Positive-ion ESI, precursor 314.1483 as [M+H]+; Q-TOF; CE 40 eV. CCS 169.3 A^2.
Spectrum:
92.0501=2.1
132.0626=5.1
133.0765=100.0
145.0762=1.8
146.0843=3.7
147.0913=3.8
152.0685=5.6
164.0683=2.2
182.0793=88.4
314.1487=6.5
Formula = C15H18F3N3O
Groups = alcohol; tertiary amine; pyridine; piperidine; imidazole; trifluoromethyl
Smiles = Cc1ccc2ncc(CN3CCC(O)(C(F)(F)F)CC3)n2c1
